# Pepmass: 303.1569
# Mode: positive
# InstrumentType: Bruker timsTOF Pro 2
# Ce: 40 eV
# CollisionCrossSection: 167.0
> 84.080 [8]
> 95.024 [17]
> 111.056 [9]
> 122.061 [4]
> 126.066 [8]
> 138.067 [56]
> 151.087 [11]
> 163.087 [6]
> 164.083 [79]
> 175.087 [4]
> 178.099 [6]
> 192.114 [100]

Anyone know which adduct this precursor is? [M+K]+. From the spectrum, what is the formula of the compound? C14H24N4O. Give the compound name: N-[2-(cycloheptylamino)ethyl]-1-methyl-1H-pyrazole-4-carboxamide. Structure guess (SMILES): Cn1cc(C(=O)NCCNC2CCCCCC2)cn1.
